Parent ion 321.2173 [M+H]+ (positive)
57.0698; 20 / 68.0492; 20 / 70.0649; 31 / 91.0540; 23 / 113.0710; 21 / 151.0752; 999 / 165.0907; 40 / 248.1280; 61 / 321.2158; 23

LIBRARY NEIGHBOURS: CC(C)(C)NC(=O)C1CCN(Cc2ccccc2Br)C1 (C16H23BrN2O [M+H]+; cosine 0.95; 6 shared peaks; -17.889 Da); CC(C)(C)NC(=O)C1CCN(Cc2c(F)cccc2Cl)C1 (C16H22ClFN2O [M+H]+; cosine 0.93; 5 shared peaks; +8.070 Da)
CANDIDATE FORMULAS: C18H28N2O3 (+0.1 ppm), C11H28N8OS (-2.0 ppm), C13H29ClN6O (+2.8 ppm), C12H29N6O2P (+3.3 ppm), C15H29FN2O4 (-3.5 ppm); 7 CHNOPSFCl formulas within 5 ppm
FORMULA: C18H28N2O3
PRECURSOR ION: C18H29N2O3+
DIAGNOSTIC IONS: 91.0540 = benzyl/tropylium; 70.0649 = pyrrolinium (proline/pyrrolidine immonium)
SMILES: COc1cc(CN2CCC(C(=O)NC(C)(C)C)C2)cc(OC)c1
NAME: N-tert-butyl-1-[(3,5-dimethoxyphenyl)methyl]pyrrolidine-3-carboxamide
INSTRUMENT: Orbitrap ID-X
COLLISION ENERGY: 45% (normalized)
